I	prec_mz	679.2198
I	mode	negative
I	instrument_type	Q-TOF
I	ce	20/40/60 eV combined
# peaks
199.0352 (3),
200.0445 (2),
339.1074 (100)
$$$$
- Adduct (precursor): [2M-H]-
- What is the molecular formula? C15H15F3N4O2
- Formula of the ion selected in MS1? C30H29F6N8O4-
- Unsaturation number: 9
- What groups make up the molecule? amide; lactam; benzene ring; pyrazole; trifluoromethyl
- What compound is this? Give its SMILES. CN1CCC(C(=O)Nc2cc(C(F)(F)F)c3cn[nH]c3c2)CC1=O
- Name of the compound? 1-methyl-2-oxo-N-[4-(trifluoromethyl)-1H-indazol-6-yl]piperidine-4-carboxamide
